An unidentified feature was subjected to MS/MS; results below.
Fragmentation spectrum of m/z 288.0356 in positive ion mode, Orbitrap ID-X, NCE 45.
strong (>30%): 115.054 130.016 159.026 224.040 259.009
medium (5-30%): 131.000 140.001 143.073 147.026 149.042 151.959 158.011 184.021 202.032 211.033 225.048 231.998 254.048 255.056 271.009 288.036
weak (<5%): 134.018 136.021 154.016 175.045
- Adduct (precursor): [M+H-H2O]+
- Anyone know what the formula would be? C14H12ClN3OS
- 2D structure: OC(CNc1ncc(Cl)cn1)c1csc2ccccc12
